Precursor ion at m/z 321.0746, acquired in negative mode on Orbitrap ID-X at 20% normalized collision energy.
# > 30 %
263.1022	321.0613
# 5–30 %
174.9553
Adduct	[M+Cl]-
Formula	C13H18O7
Precursor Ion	C13H18ClO7-
